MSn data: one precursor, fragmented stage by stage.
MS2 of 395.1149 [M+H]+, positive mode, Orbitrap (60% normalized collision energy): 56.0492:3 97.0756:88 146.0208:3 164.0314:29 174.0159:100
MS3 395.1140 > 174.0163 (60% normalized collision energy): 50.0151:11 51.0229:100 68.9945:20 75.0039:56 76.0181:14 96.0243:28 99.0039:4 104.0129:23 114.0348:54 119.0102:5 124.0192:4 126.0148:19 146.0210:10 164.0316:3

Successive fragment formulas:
C18H18F3N4OS+ -(C11H15N3S)-> C7H3F3NO+
1. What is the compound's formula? C18H17F3N4OS
2. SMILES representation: Cc1cc(C)n(C(CNC(=O)c2ccc(C(F)(F)F)nc2)c2ccsc2)n1
